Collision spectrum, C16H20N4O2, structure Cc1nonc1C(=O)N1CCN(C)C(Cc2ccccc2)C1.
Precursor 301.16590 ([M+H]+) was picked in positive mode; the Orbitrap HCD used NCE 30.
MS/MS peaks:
strong (>30%): 244.14450 [C14H18N3O+]
medium (5-30%): 152.08181 [C7H10N3O+] 260.13939 [C14H18N3O2+] 301.16611 [C16H21N4O2+] 58.06511 [C3H8N+] 111.05524 [C5H7N2O+] 168.07690 [C7H10N3O2+] 117.06989 [C9H9+] 209.10340 [C9H13N4O2+]
weak (<5%): 127.05019 91.05428 [C7H7+]
